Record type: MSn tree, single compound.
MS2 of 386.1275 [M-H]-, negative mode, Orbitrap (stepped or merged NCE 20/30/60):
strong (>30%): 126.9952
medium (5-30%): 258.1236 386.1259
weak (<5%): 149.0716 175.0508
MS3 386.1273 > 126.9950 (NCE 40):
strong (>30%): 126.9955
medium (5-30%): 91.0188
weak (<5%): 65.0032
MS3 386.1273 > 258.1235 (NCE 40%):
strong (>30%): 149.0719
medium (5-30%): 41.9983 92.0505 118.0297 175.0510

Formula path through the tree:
C20H21ClN3O3- -(C14H17N3O2)-> C6H4ClO-
C20H21ClN3O3- -(C6H5ClO)-> C14H16N3O2-
FORMULA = C20H22ClN3O3
SMILES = CNC(=O)c1cccc(NC(=O)N2CCC(Oc3ccccc3Cl)CC2)c1
